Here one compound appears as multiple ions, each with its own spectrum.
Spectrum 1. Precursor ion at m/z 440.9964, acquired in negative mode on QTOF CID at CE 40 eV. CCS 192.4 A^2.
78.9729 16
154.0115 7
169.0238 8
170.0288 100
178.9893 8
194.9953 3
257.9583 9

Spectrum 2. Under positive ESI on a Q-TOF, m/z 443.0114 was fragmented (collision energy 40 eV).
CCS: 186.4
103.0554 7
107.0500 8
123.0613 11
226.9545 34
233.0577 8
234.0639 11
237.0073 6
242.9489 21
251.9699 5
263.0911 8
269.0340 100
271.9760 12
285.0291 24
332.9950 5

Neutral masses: 442.0037 from 440.9964 as [M-H]-, 442.0041 from 443.0114 as [M+H]+.
Elemental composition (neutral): C15H14ClF3N2O4S2
Which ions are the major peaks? from the [M+H]+ precursor, 242.9489 C7H3ClF3O2S+
Inferred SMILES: NS(=O)(=O)c1ccc(CCNS(=O)(=O)c2ccc(Cl)cc2C(F)(F)F)cc1
